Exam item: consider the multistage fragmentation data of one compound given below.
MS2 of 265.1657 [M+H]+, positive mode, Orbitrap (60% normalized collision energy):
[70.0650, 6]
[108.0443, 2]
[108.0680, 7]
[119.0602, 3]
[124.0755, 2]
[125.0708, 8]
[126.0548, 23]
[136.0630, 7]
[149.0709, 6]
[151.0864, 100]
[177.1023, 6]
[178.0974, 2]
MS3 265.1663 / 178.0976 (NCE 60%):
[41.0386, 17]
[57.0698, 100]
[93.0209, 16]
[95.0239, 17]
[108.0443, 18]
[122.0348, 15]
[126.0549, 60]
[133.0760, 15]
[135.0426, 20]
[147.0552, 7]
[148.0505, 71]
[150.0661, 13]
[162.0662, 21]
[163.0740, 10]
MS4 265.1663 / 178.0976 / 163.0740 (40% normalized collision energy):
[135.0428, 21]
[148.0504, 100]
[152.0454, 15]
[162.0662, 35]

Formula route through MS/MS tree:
C13H21N4O2+, minus C4H9NO gives C9H12N3O+, minus CH3 gives C8H9N3O+
- What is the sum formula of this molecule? C13H20N4O2
- Elucidated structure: CCNC(=O)N1CCN(c2cc(OC)ccn2)CC1
